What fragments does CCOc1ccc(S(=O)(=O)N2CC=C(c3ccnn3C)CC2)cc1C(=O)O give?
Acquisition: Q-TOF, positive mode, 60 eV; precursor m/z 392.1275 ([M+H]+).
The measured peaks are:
# m/e, abundance
80.0504, 140
95.0609, 149
119.0608, 163
121.0765, 389
135.0923, 440
137.0239, 195
148.0875, 999
162.1034, 172
CCS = 192.5
